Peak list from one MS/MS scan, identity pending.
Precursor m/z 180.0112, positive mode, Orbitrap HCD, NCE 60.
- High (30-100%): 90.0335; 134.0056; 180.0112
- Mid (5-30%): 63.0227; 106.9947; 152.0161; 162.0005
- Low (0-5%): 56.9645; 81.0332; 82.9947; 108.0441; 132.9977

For [M+H]+ the neutral molecule weighs 180.0112 - 1.0073 = 179.0039.
Result: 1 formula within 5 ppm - C8H5NO2S, -1.0 ppm, RDBE 7.
Identify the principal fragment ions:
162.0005 C8H4NOS+, loss of water (H2O)
152.0161 C7H6NOS+, loss of carbon monoxide (CO)
134.0056 C7H4NS+, loss of formic acid (or H2O + CO) (CH2O2)
The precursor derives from thieno[3,2-b]pyridine-3-carboxylic acid (C8H5NO2S), SMILES O=C(O)c1csc2cccnc12.
